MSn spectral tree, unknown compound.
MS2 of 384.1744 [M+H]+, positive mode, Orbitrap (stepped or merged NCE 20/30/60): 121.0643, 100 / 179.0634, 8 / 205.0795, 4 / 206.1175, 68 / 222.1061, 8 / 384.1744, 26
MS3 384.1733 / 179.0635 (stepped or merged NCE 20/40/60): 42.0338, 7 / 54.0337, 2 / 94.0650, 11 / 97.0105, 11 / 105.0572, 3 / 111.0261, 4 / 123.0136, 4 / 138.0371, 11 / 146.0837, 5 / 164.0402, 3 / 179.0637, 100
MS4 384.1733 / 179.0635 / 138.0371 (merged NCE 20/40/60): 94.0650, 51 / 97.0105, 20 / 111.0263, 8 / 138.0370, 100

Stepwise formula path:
C21H26N3O2S+, minus C12H15NO2 gives C9H11N2S+, minus C2H3N gives C7H8NS+
So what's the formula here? C21H25N3O2S. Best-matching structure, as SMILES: COc1ccc(CCC(=O)NCCn2nc(C)c(-c3cccs3)c2C)cc1.
